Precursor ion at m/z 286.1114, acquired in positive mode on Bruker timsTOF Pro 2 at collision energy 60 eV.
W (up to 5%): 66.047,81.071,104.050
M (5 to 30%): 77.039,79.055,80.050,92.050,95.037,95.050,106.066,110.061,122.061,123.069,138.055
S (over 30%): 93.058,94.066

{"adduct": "[M+H]+", "candidate_formulas": "C13H19NO4S (+2.3 ppm), C10H18ClF2N3O2 (-5.0 ppm), C12H22Cl2FNO (-7.5 ppm); 26 CHNOPSFCl formulas within 10 ppm", "formula": "C13H19NO4S", "precursor_ion": "C13H20NO4S+", "diagnostic_ions": "77.039 = phenyl", "smiles": "COc1cccc(NS(=O)(=O)CC2CCCCO2)c1", "name": "N-(3-methoxyphenyl)-1-(oxan-2-yl)methanesulfonamide"}
